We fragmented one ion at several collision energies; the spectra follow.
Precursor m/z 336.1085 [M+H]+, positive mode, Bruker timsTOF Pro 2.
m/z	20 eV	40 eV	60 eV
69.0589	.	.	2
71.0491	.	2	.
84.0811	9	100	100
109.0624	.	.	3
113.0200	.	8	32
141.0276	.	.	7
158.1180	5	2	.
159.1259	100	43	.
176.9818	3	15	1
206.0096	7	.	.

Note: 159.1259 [C8H17NO2+] is the top peak at low CE, replaced by 84.0811 [C5H10N+] once the energy is high.
Label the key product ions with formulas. 176.9818 C6H3F2O2S+; 159.1259 C8H17NO2+; 113.0200 C6H3F2+; 84.0811 C5H10N+. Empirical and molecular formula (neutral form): C14H19F2NO4S. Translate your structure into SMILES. COCC1CN(S(=O)(=O)c2cccc(F)c2F)CC(C)(C)O1.
